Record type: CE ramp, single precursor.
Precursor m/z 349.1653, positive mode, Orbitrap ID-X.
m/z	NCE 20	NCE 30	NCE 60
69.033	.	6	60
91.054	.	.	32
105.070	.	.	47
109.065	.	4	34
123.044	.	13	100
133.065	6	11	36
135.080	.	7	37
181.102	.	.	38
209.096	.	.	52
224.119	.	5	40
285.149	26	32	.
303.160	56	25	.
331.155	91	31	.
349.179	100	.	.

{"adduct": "[M+H]+", "fragments": "331.155 C19H23O5+, 303.160 C18H23O4+, 285.149 C18H21O3+, 224.119 C16H16O+, 209.096 C15H13O+, 135.080 C9H11O+, 133.065 C9H9O+, 123.044 C7H7O2+", "formula": "C19H24O6", "np_class": "Terpenoids > Triterpenoids > Quassinoids", "smiles": "CC1=CC(=O)C(O)C2(C)C1CC(=O)C1(C)C3C(=O)OC(C3C)C(O)C12", "name": "Eurycomalactone", "reported_from": "Eurycoma longifolia"}
